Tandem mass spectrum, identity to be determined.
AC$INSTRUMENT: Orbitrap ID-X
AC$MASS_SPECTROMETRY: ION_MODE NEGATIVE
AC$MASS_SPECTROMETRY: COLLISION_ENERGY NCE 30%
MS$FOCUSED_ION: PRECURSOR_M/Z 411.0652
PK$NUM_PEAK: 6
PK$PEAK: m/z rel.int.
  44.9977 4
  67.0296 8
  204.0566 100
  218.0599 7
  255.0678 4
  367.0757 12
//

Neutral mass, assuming [M-H]-: 411.0652 + 1.0073 = 412.0725 Da.
Of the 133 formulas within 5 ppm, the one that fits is C20H14ClFN4O3 (-3.3 ppm, RDBE 15).
Main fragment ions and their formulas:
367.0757 C19H13ClFN4O-, loss of carbon dioxide (CO2)
204.0566 C13H6N3-, loss of C7H7ClFNO3
67.0296 C3H3N2-, loss of C17H10ClFN2O3
44.9977 CHO2-, loss of C19H12ClFN4O
Structural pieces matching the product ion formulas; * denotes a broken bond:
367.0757 *C1=CC(c2ccc(Cl)cc2)n2ncc(C(=O)Nc3ccc(F)cc3)c2N1
These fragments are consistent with 7-(4-CHLOROPHENYL)-3-[(4-FLUOROPHENYL)CARBAMOYL]-4H,7H-PYRAZOLO[1,5-A]PYRIMIDINE-5-CARBOXYLIC ACID, C20H14ClFN4O3 (O=C(O)C1=CC(c2ccc(Cl)cc2)n2ncc(C(=O)Nc3ccc(F)cc3)c2N1).
